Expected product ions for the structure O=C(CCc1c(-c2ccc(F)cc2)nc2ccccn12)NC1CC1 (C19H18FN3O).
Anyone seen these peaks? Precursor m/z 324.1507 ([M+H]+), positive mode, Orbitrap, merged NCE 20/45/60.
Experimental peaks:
Ion m/z,Abund,ion
96.0442,0.05,C5H6NO+
224.0746,0.03,C14H9FN2+
225.0824,0.91,C14H10FN2+
226.0903,0.08,C14H11FN2+
239.0980,0.07,C15H12FN2+
267.0929,0.05,C16H12FN2O+
324.1505,1.00,C19H19FN3O+
